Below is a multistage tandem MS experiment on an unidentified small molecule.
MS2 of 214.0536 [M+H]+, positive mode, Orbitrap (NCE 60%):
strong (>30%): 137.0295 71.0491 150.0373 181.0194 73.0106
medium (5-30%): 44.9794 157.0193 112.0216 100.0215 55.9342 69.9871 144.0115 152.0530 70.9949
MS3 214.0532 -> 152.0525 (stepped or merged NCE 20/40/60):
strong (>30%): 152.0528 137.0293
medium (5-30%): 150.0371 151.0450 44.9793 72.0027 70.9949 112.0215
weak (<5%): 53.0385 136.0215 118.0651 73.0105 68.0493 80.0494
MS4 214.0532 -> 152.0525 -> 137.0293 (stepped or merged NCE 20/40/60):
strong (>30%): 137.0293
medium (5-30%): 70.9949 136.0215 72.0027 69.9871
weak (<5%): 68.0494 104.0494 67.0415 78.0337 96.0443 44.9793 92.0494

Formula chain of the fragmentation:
C9H12NO3S+ -(CH2O3)-> C8H10NS+ -(CH3)-> C7H7NS+
Question: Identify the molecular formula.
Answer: C9H11NO3S
Question: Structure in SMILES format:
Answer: Cc1nc(C2CCCO2)sc1C(=O)O
